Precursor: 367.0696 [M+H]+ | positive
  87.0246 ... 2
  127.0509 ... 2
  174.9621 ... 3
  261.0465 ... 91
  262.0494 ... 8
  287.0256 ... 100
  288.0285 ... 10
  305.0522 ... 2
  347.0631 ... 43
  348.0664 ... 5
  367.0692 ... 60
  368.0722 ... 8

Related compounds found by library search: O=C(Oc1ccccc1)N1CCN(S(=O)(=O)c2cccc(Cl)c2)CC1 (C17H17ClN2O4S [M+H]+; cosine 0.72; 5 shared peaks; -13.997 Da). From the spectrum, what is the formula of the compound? C14H17ClF2N2O3S. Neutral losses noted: FH (hydrogen fluoride) to 347.0631. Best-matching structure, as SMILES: O=C(CC(C)(F)F)N1CCN(S(=O)(=O)c2cccc(Cl)c2)CC1. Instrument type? Bruker timsTOF Pro 2. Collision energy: 20 eV. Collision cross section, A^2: 179.2.
